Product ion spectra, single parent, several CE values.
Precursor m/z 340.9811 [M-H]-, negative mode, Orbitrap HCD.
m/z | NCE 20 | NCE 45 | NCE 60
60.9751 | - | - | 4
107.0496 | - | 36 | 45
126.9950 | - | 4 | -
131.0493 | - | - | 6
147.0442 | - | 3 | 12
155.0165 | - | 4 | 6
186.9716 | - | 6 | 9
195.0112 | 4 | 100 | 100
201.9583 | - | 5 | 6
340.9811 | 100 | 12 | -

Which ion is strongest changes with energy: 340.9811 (C15H11Cl2O3S-) at the low end, 195.0112 (C9H7O3S-) at the high end.
1. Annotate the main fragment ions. 195.0112 C9H7O3S-
2. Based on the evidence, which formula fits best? C15H12Cl2O3S
3. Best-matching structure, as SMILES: Cc1ccc(S(=O)(=O)CC(=O)c2ccc(Cl)c(Cl)c2)cc1
4. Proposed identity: 1-(3,4-dichlorophenyl)-2-[(4-methylphenyl)sulfonyl]ethanone
